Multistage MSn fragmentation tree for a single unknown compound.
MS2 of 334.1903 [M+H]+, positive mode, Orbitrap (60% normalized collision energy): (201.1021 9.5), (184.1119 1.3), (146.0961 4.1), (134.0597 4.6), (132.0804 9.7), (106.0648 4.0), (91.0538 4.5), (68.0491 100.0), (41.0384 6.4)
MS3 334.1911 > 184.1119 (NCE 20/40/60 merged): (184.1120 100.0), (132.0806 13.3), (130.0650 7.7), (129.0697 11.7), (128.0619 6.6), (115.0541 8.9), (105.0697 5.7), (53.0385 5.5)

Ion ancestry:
C21H24N3O+ -(C8H10N2O)-> C13H14N+
1. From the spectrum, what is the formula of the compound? C21H23N3O
2. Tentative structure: Cc1ccccc1NC(=O)NCC#CCN1CCc2ccccc2C1
